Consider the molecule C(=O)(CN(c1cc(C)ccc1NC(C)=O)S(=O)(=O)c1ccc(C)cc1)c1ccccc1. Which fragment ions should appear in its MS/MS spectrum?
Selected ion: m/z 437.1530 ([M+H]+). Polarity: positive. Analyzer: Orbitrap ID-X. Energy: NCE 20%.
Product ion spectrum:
strong (>30%): 282.1363 281.1284 177.1021
medium (5-30%): 377.1316 264.1254 240.1255 239.1176 221.1072
weak (<5%): 395.1424 265.1336 222.1149 70.0650
